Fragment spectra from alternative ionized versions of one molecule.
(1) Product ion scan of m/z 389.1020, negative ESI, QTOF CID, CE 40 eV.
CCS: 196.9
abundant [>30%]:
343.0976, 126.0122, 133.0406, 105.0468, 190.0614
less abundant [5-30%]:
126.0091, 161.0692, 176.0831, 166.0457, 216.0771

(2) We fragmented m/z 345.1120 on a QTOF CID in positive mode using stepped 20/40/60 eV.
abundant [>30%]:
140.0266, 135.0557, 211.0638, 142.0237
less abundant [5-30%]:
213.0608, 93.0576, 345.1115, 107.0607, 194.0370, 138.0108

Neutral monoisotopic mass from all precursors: 344.1038 from 389.1020 as [M+HCOO]-; 344.1047 from 345.1120 as [M+H]+.
{"formula": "C17H17ClN4O2", "fragments": "from the [M+HCOO]- precursor, 343.0976 C17H16ClN4O2-; 190.0614 C9H8N3O2-; 176.0831 C9H10N3O-; 133.0406 C7H5N2O-; 126.0122 C6H5ClN-", "smiles": "O=C(NCc1ccncc1)NC1CCN(c2ccc(Cl)cc2)C1=O", "name": "3-[1-(4-chlorophenyl)-2-oxopyrrolidin-3-yl]-1-[(pyridin-4-yl)methyl]urea"}
